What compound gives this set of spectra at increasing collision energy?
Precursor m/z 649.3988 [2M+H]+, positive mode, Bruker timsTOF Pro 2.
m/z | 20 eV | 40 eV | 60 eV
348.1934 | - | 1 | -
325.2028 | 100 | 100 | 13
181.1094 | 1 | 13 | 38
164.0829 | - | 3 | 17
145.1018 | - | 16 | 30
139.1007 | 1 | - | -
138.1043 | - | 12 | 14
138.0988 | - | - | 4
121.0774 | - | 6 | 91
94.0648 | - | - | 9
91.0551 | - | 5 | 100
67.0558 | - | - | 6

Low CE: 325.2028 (C19H25N4O+) most intense. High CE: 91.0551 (C7H7+) most intense.
Q: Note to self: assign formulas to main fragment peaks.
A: 325.2028 C19H25N4O+, 181.1094 C8H13N4O+, 164.0829 C8H10N3O+, 145.1018 C11H13+, 138.1043 C7H12N3+, 121.0774 C7H9N2+, 91.0551 C7H7+
Q: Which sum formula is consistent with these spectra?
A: C19H24N4O
Q: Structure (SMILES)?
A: C1c2cn[nH]c2CCC1NC(=O)NC(c1ccccc1)C1CCC1
Q: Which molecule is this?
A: 1-[cyclobutyl(phenyl)methyl]-3-(4,5,6,7-tetrahydro-1H-indazol-5-yl)urea
